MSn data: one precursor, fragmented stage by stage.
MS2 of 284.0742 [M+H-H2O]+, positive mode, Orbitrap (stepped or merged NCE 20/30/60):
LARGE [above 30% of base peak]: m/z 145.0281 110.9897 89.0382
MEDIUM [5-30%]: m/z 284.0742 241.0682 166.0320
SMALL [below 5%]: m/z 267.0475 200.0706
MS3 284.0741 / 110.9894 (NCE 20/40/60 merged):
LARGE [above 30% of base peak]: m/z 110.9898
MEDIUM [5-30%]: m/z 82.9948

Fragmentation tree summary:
C16H14NO2S+, minus C11H11NO gives C5H3OS+
Question: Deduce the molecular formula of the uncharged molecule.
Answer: C16H15NO3S
Question: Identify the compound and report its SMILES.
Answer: CC(O)(CNC(=O)c1cc2ccccc2o1)c1cccs1
